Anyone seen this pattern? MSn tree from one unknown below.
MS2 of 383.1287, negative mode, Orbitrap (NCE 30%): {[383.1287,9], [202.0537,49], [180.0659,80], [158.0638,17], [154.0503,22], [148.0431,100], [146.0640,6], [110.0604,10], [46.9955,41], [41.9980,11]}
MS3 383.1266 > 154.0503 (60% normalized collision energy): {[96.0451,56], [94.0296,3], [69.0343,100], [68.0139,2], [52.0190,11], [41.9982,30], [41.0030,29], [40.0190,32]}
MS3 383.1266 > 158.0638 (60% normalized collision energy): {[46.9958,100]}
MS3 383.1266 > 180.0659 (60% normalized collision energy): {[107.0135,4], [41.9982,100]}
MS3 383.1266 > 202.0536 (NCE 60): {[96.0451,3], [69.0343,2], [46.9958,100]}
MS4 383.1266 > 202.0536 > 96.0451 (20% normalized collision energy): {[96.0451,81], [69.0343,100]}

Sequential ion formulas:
C17H23N2O6S- -(C10H15NO3S)-> C7H8NO3-
C17H23N2O6S- -(C10H11NO5)-> C7H12NOS-
C17H23N2O6S- -(C8H13NO3S)-> C9H10NO3-
C17H23N2O6S- -(C9H11NO3)-> C8H12NO3S- -(C3H6O2S)-> C5H6NO-
- Precursor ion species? [M-H]-
- Molecular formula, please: C17H24N2O6S
- Resolved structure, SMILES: COc1ccc(C(=O)NCCC(=O)NC(CCSC)C(=O)O)cc1OC
